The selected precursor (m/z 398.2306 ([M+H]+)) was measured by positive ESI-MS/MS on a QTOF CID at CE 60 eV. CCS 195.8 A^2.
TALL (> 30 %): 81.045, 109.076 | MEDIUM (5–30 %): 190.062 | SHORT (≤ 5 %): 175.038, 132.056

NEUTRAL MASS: 397.2226
PRECURSOR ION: C20H28N7O2+
FRAGMENTS: 190.062 C9H8N3O2+, 109.076 C6H9N2+, 81.045 C4H5N2+
FORMULA: C20H27N7O2
RDBE: 11
GROUPS: amide; methoxy; tertiary amine; pyridine; pyrazole
SMILES: CCn1cc(CN2CCCN(C(=O)c3cnc4c(cnn4C)c3OC)CC2)cn1
NAME: 1-[(1-ethyl-1H-pyrazol-4-yl)methyl]-4-{4-methoxy-1-methyl-1H-pyrazolo[3,4-b]pyridine-5-carbonyl}-1,4-diazepane
